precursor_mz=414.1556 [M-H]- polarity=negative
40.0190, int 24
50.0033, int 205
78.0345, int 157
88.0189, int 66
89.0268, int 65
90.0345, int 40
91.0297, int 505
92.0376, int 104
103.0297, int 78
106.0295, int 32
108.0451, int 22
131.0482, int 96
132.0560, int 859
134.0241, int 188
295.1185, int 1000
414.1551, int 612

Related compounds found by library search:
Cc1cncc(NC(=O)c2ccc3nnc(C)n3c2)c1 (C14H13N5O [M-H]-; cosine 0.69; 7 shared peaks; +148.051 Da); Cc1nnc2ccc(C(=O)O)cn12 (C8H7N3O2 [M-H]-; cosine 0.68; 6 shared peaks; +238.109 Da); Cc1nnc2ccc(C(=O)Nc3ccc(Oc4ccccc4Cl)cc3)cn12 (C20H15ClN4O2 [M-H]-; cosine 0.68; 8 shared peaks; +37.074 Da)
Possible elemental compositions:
C16H32ClFN3O2PS (+0.8 ppm), C10H25F4N7O4S (+0.9 ppm), C10H23ClF5N9O (-1.3 ppm), C19H26FNO8 (-3.3 ppm), C23H21N5O3 (-3.8 ppm); 65 CHNOPSFCl formulas within 5 ppm
Top-ranked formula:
C23H21N5O3
Present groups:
amide; benzene ring; pyridine
Candidate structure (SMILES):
CCOc1ccc(NC(=O)Cc2nnc3ccc(C(=O)Nc4ccccc4)cn23)cc1
Identify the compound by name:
3-{[(4-ETHOXYPHENYL)CARBAMOYL]METHYL}-N-PHENYL-[1,2,4]TRIAZOLO[4,3-A]PYRIDINE-6-CARBOXAMIDE
MS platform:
Orbitrap ID-X, MSn scans merged into one pseudo-MS2
Collision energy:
merged NCE 20/30/40/60
